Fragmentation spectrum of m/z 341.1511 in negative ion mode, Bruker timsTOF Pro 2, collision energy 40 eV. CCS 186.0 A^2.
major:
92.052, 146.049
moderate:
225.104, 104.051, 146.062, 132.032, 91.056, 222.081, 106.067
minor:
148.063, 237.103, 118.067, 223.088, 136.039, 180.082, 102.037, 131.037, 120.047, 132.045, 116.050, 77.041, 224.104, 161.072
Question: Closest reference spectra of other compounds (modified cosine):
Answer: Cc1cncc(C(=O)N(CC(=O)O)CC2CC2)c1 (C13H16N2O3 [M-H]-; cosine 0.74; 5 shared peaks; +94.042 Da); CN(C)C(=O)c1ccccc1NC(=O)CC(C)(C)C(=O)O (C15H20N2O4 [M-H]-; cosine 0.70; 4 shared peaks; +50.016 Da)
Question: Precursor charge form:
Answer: [M-H]-
Question: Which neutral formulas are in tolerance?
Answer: C19H28ClFS (-0.2 ppm), C19H22N2O4 (+1.2 ppm), C12H27FN4O2S2 (+7.1 ppm), C12H27N2O7P (+8.2 ppm), C15H18N8O2 (+9.1 ppm); 56 CHNOPSFCl formulas within 10 ppm
Question: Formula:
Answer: C19H22N2O4
Question: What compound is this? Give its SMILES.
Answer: Cc1ncc(C(=O)O)cc1C(=O)N(Cc1ccccc1)CC(C)(C)O
Question: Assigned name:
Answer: 5-[benzyl(2-hydroxy-2-methylpropyl)carbamoyl]-6-methylpyridine-3-carboxylic acid
